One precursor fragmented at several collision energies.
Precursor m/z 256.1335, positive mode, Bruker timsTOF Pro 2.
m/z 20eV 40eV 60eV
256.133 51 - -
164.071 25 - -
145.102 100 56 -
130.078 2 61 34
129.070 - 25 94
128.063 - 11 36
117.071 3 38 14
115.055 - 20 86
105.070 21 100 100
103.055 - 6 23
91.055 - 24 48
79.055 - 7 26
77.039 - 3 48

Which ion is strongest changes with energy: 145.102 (C11H13+) at the low end, 105.070 (C8H9+) at the high end.
1. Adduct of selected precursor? [M+H-H2O]+
2. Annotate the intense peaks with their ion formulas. 164.071 C9H10NO2+; 145.102 C11H13+; 130.078 C10H10+; 129.070 C10H9+; 128.063 C10H8+; 117.071 C9H9+; 115.055 C9H7+; 105.070 C8H9+
3. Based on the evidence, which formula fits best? C16H19NO3
4. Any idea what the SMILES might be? Cc1ccccc1C1CCCN1C(=O)C1CC1C(=O)O
5. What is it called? 2-[2-(2-methylphenyl)pyrrolidine-1-carbonyl]cyclopropane-1-carboxylic acid
